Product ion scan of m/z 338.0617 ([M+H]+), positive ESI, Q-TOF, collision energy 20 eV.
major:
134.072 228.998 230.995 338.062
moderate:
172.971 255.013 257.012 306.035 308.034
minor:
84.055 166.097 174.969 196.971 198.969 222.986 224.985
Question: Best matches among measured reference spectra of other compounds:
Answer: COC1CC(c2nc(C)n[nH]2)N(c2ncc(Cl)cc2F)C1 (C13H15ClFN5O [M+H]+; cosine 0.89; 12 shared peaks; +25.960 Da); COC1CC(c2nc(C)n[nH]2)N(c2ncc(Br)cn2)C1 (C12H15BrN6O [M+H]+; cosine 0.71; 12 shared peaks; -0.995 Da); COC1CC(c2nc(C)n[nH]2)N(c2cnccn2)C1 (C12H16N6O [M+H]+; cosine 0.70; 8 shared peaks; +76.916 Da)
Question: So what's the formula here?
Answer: C13H16BrN5O
Question: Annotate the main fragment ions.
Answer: 255.013 C10H12BrN2O+; 228.998 C8H10BrN2O+; 134.072 C7H8N3+
Question: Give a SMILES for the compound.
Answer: COC1CC(c2nc(C)n[nH]2)N(c2ncccc2Br)C1
Question: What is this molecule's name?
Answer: 3-bromo-2-[(2S,4R)-4-methoxy-2-(3-methyl-1H-1,2,4-triazol-5-yl)pyrrolidin-1-yl]pyridine
